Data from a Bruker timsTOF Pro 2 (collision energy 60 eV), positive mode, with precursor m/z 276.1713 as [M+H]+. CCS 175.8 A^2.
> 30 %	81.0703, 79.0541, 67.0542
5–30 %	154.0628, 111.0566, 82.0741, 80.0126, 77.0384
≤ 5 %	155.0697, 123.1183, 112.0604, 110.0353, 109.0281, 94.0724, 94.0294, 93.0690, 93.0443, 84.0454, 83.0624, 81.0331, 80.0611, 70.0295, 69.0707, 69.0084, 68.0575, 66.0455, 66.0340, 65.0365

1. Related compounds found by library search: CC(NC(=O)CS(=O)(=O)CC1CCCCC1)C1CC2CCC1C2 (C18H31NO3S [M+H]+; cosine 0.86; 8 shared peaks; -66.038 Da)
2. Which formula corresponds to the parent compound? C15H21N3O2
3. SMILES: CC(NC(=O)c1ccc(=O)n(C)n1)C1CC2CCC1C2
